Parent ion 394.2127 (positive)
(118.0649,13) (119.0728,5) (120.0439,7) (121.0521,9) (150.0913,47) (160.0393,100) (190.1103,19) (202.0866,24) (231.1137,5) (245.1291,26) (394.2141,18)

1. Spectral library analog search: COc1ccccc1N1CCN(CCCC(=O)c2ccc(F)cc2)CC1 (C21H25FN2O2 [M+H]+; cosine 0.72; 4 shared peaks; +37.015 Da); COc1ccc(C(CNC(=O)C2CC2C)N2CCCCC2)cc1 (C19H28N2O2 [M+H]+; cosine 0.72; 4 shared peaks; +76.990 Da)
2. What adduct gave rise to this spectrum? [M+H]+
3. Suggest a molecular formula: C23H27N3O3
4. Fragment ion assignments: 245.1291 C14H17N2O2+; 202.0866 C12H12NO2+; 190.1103 C11H14N2O+; 160.0393 C9H6NO2+; 150.0913 C9H12NO+
5. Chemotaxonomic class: Diazinanes / Piperazines
6. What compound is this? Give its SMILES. c1ccc(OC)c(N2CCN(CCCCN3C(=O)c4ccccc4C3=O)CC2)c1
7. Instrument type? Orbitrap ID-X
8. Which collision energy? NCE 45%
